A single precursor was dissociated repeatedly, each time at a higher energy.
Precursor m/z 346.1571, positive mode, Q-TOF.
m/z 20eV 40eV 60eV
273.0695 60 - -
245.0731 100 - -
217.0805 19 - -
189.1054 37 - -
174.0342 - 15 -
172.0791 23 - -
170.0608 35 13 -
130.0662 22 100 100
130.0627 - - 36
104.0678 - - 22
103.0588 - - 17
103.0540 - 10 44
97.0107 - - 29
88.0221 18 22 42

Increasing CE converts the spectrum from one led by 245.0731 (C13H13N2OS+) to one led by 130.0662 (C9H8N+).
{"adduct": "[M+H]+", "fragments": "273.0695 C14H13N2O2S+, 245.0731 C13H13N2OS+, 217.0805 C12H13N2S+, 189.1054 C8H17N2OS+, 172.0791 C8H14NOS+, 170.0608 C11H8NO+, 130.0662 C9H8N+, 88.0221 C3H6NS+", "formula": "C18H23N3O2S", "smiles": "C(=O)(Cc1c[nH]c2ccccc12)N1CSCC1C(=O)NC(C)CC"}
